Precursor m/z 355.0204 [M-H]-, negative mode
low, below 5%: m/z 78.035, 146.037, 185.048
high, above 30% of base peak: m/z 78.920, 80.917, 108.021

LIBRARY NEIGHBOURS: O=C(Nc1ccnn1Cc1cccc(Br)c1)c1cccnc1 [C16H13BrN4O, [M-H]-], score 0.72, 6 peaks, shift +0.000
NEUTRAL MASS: 356.0273
FORMULA: C16H13BrN4O
FRAGMENTS: 185.048 C9H5N4O-; 108.021 C4H2N3O-; 78.920 Br-
SMILES: O=C(Nc1ccnn1Cc1ccccc1Br)c1cccnc1
INSTRUMENT: Bruker timsTOF Pro 2
COLLISION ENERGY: 60 eV
CCS: 173.5
